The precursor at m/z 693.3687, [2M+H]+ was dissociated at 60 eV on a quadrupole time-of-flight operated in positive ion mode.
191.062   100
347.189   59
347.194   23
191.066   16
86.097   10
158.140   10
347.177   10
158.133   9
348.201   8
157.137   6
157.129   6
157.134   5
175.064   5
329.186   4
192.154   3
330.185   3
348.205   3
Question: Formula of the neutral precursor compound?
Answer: C18H23FN4O2
Question: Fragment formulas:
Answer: 191.062 C10H8FN2O+; 157.134 C8H17N2O+; 86.097 C5H12N+
Question: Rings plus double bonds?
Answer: 9
Question: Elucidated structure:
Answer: CC(C)(C)C1CC(NC(=O)CCc2nc3c(F)cccc3[nH]2)C(=O)N1
